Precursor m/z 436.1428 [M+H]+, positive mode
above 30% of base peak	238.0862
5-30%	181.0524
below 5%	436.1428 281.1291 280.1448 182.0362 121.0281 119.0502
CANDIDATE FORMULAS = C24H22ClN3O3 (+1.3 ppm), C13H25Cl2F2N7O3 (-2.0 ppm), C14H20ClF6N7 (-4.1 ppm); 103 CHNOPSFCl formulas within 5 ppm
FORMULA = C24H22ClN3O3
PRECURSOR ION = C24H23ClN3O3+
FRAGMENTS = 238.0862 C15H12NO2+; 181.0524 C9H10ClN2+
RDBE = 15
SMILES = Cc1ccc(C(=O)Nc2ccc(C(=O)NCCNC(=O)c3ccccc3Cl)cc2)cc1
INSTRUMENT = Orbitrap ID-X
COLLISION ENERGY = 20% (normalized)
